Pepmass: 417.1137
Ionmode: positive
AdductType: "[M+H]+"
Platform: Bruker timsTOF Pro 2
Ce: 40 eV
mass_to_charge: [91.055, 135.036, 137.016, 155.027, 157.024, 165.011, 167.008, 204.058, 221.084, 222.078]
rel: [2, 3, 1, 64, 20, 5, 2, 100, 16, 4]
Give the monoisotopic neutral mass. 416.1051. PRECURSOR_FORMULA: C20H19ClFN4O3+. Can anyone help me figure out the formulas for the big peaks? 221.084 C10H10FN4O+. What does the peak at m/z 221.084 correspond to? C10H10FN4O+. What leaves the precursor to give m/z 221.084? C10H9ClO2. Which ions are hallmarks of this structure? 91.055 = benzyl/tropylium. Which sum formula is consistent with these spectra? C20H18ClFN4O3. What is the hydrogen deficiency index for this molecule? 13. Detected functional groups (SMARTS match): ester; amide; methoxy; benzene ring; aryl fluoride; aryl chloride. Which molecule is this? methyl 3-(4-chlorophenyl)-3-{[1-(4-fluorophenyl)-5-methyl-1H-1,2,4-triazol-3-yl]formamido}propanoate. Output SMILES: COC(=O)CC(NC(=O)c1nc(C)n(-c2ccc(F)cc2)n1)c1ccc(Cl)cc1.
